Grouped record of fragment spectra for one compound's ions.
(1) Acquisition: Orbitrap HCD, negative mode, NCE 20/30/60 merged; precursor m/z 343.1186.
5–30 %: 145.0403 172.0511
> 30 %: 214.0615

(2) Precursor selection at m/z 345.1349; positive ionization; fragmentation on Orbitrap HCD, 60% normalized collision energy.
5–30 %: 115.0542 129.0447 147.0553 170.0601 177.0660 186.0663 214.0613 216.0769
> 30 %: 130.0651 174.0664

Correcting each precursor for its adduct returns 344.1259 from 343.1186 as [M-H]-, 344.1276 from 345.1349 as [M+H]+.
{"formula": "C20H16N4O2", "fragments": "from the [M+H]+ precursor, 174.0664 C9H8N3O+; 170.0601 C11H8NO+; 147.0553 C8H7N2O+; 130.0651 C9H8N+; 129.0447 C8H5N2+", "smiles": "O=C1NCc2nc3ccccc3c(=O)n2C1Cc1c[nH]c2ccccc12"}
